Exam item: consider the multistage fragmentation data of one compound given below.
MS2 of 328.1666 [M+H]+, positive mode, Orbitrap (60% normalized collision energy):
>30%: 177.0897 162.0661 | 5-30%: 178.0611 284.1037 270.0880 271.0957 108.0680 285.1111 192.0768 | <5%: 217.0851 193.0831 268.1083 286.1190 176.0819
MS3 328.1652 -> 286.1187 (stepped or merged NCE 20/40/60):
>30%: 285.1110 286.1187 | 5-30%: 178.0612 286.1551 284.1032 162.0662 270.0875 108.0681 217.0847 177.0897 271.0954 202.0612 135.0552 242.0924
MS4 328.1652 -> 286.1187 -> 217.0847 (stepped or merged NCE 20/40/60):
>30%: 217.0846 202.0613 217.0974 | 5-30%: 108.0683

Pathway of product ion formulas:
C18H22N3O3+ -(C3H6)-> C15H16N3O3+
Formula	C18H21N3O3
Smiles	CCCOc1cccc(Oc2cc3c(cc2N)n(C)c(=O)n3C)c1
